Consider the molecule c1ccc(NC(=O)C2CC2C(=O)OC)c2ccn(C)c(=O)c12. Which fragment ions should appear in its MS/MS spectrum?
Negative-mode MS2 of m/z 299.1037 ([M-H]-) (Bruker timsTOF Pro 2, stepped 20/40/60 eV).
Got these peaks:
Peak	m/z	Abundance %
1	125.0238	6
2	158.0483	41
3	173.0719	42
4	197.0712	4
5	267.0775	10
6	299.1035	100
